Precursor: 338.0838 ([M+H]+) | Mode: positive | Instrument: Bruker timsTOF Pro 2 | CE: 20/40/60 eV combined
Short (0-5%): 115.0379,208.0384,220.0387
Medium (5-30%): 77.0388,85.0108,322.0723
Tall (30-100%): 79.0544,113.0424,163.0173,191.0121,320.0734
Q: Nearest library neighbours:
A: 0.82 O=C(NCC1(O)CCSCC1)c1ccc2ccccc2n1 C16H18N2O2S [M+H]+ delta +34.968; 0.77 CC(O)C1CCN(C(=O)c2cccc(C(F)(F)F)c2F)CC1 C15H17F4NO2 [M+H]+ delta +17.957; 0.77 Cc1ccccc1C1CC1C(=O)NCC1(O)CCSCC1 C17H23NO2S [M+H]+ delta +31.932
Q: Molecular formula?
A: C14H15F4NO2S
Q: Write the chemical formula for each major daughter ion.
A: 320.0734 C14H14F4NOS+; 191.0121 C8H3F4O+; 113.0424 C6H9S+
Q: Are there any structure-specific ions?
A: 77.0388 = phenyl
Q: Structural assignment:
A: O=C(NCC1(O)CCSCC1)c1cccc(C(F)(F)F)c1F
